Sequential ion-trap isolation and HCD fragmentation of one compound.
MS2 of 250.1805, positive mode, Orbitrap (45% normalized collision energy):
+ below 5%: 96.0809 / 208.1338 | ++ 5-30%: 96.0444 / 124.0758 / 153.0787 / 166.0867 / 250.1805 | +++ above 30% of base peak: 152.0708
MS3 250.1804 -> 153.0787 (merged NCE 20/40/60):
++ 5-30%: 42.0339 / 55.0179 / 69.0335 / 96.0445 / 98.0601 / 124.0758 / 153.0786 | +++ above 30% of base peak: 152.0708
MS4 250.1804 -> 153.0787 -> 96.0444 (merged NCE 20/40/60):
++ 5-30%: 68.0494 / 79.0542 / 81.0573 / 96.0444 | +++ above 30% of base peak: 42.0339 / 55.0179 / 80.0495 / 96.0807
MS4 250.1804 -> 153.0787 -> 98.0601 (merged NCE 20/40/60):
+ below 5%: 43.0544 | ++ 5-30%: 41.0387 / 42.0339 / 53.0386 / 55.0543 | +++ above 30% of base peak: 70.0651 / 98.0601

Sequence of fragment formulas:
C15H24NO2+ -(C7H13)-> C8H11NO2+ -(C3H5O)-> C5H6NO+
C15H24NO2+ -(C7H13)-> C8H11NO2+ -(C3H3O)-> C5H8NO+
adduct: [M+H]+
formula: C15H23NO2
class: Organoheterocyclic compounds > Pyridines and derivatives > Methylpyridines
smiles: CCCCc1c(CC=C(C)C)[nH]c(O)c(C)c1=O
